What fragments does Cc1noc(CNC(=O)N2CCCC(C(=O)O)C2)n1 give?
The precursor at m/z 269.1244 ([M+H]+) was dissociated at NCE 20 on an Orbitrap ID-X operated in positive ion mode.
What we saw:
174.076 (100), 128.071 (87, C6H10NO2+), 114.066 (43, C4H8N3O+), 130.086 (38, C6H12NO2+), 156.066 (23, C7H10NO3+), 269.125 (15, C11H17N4O4+), 112.076 (11, C6H10NO+), 251.114 (11, C11H15N4O3+), 84.081 (10, C5H10N+), 140.046 (7, C5H6N3O2+)
